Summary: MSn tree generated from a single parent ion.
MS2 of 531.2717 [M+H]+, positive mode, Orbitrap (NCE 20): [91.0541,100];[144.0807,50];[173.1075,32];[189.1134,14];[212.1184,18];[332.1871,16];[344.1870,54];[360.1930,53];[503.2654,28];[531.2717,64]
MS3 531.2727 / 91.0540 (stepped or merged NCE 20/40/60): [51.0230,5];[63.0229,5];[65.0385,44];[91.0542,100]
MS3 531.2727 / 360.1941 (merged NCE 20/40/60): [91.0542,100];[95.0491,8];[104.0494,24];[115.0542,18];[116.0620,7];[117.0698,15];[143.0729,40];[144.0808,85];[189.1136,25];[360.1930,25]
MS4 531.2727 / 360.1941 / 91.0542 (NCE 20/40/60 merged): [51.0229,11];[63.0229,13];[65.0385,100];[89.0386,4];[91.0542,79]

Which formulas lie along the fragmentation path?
C30H31N10+, minus C23H24N10 gives C7H7+
C30H31N10+, minus C10H9N3 gives C20H22N7+, minus C13H15N7 gives C7H7+
Question: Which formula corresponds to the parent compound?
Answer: C30H30N10
Question: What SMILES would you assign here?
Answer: c1ccc(Cn2cc(CN(Cc3cn(Cc4ccccc4)nn3)Cc3cn(Cc4ccccc4)nn3)nn2)cc1
